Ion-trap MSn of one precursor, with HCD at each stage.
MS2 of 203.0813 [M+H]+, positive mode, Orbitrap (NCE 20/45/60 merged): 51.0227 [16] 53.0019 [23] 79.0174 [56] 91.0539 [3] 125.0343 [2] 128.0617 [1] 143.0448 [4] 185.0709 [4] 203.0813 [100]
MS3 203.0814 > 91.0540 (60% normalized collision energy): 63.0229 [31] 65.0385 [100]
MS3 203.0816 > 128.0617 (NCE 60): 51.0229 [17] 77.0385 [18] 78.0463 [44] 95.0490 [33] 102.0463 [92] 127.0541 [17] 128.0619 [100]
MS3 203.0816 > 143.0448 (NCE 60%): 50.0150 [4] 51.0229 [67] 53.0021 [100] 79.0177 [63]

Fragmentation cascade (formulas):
C11H11N2O2+ -(C4H4N2O2)-> C7H7+
Based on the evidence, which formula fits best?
C11H10N2O2
Can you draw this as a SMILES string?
O=C(O)c1cc(Cc2ccccc2)[nH]n1
